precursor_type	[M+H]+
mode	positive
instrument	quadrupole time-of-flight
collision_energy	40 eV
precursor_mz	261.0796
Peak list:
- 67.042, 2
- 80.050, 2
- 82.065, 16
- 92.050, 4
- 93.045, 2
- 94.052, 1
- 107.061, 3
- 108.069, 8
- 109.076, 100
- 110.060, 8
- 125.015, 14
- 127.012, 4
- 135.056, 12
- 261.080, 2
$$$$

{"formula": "C14H13ClN2O", "smiles": "c1cc(CC(=O)Nc2cccnc2C)ccc1Cl"}
